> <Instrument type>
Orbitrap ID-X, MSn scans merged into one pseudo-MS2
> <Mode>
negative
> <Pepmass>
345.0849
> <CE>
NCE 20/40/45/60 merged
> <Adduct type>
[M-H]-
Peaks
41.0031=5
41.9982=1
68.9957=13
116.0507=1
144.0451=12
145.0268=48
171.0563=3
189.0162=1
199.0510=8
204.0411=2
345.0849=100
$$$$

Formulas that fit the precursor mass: C16H10N8O2 (-1.4 ppm), C11H21F2N2O4PS (-1.7 ppm), C18H13F3N2O2 (-2.1 ppm); 54 CHNOPSFCl formulas within 5 ppm. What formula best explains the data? C18H13F3N2O2. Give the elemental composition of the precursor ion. C18H12F3N2O2-.
